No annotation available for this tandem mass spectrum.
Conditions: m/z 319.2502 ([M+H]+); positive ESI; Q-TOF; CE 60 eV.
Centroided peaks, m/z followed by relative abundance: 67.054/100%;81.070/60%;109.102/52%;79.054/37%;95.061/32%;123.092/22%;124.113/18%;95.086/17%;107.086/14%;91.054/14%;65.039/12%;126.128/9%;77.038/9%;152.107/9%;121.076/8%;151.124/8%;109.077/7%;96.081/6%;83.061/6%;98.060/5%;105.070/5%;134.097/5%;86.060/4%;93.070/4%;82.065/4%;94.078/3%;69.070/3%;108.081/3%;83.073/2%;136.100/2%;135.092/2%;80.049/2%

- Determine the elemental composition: C18H30N4O
- Connectivity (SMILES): CC(C)C(CNC(=O)N1CCC2(CCCC2)C1)c1ccnn1C
